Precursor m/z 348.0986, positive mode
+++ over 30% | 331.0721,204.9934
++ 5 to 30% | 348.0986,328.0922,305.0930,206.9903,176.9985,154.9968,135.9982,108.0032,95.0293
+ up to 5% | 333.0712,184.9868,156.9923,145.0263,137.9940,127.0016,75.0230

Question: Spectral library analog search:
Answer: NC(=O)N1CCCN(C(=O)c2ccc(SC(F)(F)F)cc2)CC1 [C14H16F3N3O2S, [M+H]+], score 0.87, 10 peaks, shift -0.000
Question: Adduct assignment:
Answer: [M+H]+
Question: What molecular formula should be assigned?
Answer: C14H16F3N3O2S
Question: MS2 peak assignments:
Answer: 331.0721 C14H14F3N2O2S+, 305.0930 C13H16F3N2OS+, 204.9934 C8H4F3OS+
Question: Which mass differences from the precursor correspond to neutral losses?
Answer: H3N (ammonia) to 331.0721, CHNO (isocyanic acid) to 305.0930
Question: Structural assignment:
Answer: NC(=O)N1CCCN(C(=O)c2ccccc2SC(F)(F)F)CC1
Question: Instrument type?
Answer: Bruker timsTOF Pro 2
Question: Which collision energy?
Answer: stepped 20/40/60 eV
Question: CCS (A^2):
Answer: 163.8
